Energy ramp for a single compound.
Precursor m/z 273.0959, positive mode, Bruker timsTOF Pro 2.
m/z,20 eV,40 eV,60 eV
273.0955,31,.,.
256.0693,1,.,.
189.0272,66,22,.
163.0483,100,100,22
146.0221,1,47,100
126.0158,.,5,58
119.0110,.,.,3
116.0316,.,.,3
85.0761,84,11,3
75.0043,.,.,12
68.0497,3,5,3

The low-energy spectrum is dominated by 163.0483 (C6H6F3N2+), the high-energy spectrum by 146.0221 (C6H3F3N+).
- Adduct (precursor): [M+H]+
- Major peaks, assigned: 189.0272 C7H4F3N2O+; 163.0483 C6H6F3N2+; 146.0221 C6H3F3N+; 85.0761 C4H9N2+
- Determine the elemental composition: C11H11F3N4O
- SMILES: N#CCCCNC(=O)Nc1cc(C(F)(F)F)ccn1
- Compound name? 3-(3-cyanopropyl)-1-[4-(trifluoromethyl)pyridin-2-yl]urea
